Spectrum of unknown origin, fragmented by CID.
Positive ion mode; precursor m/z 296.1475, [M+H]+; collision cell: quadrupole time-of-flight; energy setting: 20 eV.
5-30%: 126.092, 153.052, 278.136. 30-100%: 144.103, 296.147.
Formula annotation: C13H20F3NO3
What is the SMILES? CC1C(C(=O)O)CCCN1C(=O)CC(C)(C)C(F)(F)F
